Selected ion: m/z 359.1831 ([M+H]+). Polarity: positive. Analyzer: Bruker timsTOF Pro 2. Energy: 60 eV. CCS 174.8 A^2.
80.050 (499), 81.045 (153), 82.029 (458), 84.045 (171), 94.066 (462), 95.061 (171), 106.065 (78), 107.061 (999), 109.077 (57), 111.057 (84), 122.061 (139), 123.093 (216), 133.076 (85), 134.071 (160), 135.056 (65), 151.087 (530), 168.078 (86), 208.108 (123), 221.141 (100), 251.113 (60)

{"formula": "C17H22N6O3", "fragments": "151.087 C8H11N2O+; 123.093 C7H11N2+; 107.061 C6H7N2+; 95.061 C5H7N2+; 94.066 C6H8N+; 84.045 C4H6NO+; 82.029 C4H4NO+; 80.050 C5H6N+", "smiles": "Cn1c(N2CCC(NC(=O)C3(n4cccn4)CC3)C2)cc(=O)n(C)c1=O"}
